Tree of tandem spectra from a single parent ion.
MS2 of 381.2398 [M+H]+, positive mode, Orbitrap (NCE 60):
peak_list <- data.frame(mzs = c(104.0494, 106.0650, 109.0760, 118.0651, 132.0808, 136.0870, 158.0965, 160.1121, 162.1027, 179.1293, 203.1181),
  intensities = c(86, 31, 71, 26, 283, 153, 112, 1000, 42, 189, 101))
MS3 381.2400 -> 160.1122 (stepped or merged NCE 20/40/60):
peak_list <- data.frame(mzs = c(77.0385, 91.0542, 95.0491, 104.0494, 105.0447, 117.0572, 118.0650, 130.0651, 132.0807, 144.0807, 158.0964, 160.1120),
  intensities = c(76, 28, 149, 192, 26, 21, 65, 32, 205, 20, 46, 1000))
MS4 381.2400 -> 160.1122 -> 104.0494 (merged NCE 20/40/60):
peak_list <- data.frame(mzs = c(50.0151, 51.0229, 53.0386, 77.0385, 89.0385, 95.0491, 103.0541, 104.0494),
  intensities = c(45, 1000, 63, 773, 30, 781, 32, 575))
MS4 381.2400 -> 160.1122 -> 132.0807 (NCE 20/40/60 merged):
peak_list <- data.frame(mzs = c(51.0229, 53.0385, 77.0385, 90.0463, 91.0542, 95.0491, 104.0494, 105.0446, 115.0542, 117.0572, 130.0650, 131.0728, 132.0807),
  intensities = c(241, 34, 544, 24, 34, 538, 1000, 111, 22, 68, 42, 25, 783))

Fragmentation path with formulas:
C21H29N6O+ -(C10H15N5O)-> C11H14N+ -(C4H8)-> C7H6N+
C21H29N6O+ -(C10H15N5O)-> C11H14N+ -(C2H4)-> C9H10N+
Identify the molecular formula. C21H28N6O
Structure, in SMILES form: Cc1nccc(N2CCN(C(=O)NC3CCCN(c4ccccc4)C3)CC2)n1
